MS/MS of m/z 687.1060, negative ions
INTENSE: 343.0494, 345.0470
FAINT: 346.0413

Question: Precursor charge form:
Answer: [2M-H]-
Question: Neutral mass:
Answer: 344.0564
Question: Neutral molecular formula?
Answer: C17H13ClN2O4
Question: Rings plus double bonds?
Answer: 12
Question: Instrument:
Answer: Bruker timsTOF Pro 2
Question: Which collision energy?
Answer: 20 eV
Question: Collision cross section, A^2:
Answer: 256.4
